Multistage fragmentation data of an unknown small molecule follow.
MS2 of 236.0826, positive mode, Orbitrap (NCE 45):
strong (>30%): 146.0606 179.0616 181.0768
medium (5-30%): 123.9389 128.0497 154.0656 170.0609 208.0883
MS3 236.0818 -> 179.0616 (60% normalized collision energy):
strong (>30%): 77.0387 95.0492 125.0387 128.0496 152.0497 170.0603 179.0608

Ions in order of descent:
C14H10N3O+ -(C2H3NO)-> C12H7N2+
Question: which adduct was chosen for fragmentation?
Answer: [M+H-H2O]+
Question: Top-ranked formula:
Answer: C14H11N3O2
Question: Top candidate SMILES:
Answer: Cn1nc(C(=O)O)c2c(-c3ccccc3)ccnc21
